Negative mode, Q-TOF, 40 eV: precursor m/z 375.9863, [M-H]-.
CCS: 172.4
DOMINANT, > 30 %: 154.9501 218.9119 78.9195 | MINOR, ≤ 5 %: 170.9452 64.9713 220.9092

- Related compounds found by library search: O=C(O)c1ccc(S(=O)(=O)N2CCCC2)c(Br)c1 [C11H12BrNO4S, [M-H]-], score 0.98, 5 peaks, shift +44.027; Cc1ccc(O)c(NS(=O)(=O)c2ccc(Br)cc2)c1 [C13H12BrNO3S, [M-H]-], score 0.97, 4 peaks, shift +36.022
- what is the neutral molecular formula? C13H16BrNO5S
- Key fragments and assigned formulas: 218.9119 C6H4BrO2S-, 154.9501 C6H4Br-, 78.9195 Br-, 64.9713 HO2S-
- Structure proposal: COCC1(C(=O)O)CCCN1S(=O)(=O)c1ccc(Br)cc1
